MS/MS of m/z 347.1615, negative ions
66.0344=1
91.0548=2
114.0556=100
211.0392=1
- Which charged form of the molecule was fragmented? [M-H]-
- Determine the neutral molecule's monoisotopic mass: 348.1685
- Deduce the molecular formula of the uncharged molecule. C18H24N2O5
- Class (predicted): Carboxylic acids and derivatives / Amino acids, peptides, and analogues
- Groups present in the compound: carboxylic acid; amide; secondary amine; benzene ring; pyrrolidine
- Assigned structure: CC(NC(CCc1ccccc1)C(=O)O)C(=O)N1CCCC1C(=O)O
- Any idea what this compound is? Enalaprilat
- Instrument: Orbitrap ID-X
- Collision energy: NCE 60
